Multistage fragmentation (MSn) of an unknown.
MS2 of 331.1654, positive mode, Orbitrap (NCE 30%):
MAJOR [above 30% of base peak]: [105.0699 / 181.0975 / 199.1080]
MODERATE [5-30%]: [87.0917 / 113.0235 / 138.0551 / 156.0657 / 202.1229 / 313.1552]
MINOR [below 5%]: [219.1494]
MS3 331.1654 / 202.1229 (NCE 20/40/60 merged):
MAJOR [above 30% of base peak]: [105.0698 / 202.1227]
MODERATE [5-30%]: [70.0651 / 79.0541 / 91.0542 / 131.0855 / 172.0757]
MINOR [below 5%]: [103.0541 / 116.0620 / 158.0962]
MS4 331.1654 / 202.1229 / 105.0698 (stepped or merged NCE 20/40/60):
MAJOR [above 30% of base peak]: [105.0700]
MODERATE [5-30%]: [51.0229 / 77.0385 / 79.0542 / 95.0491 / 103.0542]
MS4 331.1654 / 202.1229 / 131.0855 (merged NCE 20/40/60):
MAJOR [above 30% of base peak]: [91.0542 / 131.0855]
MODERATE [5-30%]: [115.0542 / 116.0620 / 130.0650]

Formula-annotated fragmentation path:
C18H23N2O4+, minus C5H7NO3 gives C13H16NO+, minus C5H7NO gives C8H9+
ADDUCT	[M+H]+
FORMULA	C18H22N2O4
SMILES	Cc1ccc(CC(=O)N2CCN(C(=O)C3CC3C(=O)O)CC2)cc1
